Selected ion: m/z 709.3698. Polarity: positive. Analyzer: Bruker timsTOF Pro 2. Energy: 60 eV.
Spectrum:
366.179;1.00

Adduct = [2M+Na]+
Formula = C19H25N3O3
Fragments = 366.179 C19H25N3NaO3+
